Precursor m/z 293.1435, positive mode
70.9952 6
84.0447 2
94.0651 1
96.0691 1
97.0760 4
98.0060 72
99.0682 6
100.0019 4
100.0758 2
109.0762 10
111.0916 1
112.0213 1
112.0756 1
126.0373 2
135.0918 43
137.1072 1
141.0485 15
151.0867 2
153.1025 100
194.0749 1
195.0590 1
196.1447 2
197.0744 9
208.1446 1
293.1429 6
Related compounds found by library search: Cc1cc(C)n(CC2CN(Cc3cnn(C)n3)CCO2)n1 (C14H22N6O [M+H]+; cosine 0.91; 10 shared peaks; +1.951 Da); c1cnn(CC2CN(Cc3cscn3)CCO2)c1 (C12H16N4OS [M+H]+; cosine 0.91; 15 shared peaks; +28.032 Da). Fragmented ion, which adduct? [M+H]+. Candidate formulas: C15H26Cl2O (+0.5 ppm), C14H20N4OS (+1.5 ppm), C19H17FN2 (-4.6 ppm); 23 CHNOPSFCl formulas within 10 ppm. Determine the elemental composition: C14H20N4OS. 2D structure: Cc1cc(C)n(CC2CN(Cc3cscn3)CCO2)n1. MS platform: Bruker timsTOF Pro 2. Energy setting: 40 eV. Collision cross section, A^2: 160.6.
